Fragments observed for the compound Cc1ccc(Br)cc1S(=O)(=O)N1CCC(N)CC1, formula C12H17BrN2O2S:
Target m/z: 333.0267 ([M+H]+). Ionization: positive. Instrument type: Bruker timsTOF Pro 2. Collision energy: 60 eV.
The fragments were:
82.0648:4 (C5H8N+)
89.0388:42 (C7H5+)
90.0464:45 (C7H6+)
168.9652:100 (C7H6Br+)
CCS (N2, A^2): 169.6
